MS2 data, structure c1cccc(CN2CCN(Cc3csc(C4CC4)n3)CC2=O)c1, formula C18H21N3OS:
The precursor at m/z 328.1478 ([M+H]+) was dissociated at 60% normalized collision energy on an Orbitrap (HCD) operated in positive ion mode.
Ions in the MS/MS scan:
- MAJOR (>30%): 70.9946 / 138.0368
- MODERATE (5-30%): 44.9792 / 68.0491 / 91.0538 / 99.0549
- MINOR (<5%): 71.0600 / 140.0524 / 148.1116
